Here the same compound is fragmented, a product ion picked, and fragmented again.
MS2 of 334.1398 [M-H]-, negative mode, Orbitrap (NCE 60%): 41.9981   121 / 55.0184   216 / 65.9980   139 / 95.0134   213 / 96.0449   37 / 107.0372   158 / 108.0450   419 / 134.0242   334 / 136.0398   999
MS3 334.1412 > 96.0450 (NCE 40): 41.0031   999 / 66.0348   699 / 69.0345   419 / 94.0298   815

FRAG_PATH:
C16H20N3O5- -(C11H14N2O4)-> C5H6NO-
{"formula": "C16H21N3O5", "smiles": "OC1(C(N)=O)CCCN(C(C)C(=O)Nc2ccc3c(c2)OCO3)C1"}
